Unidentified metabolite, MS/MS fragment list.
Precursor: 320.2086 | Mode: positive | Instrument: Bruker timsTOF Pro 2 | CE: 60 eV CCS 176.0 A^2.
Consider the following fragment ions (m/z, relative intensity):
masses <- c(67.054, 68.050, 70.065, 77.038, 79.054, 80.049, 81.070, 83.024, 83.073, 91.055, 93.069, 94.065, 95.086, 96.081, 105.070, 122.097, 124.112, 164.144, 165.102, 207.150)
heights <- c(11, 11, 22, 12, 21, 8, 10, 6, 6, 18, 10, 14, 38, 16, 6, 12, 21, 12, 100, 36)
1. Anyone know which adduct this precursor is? [M+H]+
2. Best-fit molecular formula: C16H25N5O2
3. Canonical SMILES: Cc1noc(CNC(=O)NC2C3CCCC2CN(C2CC2)C3)n1
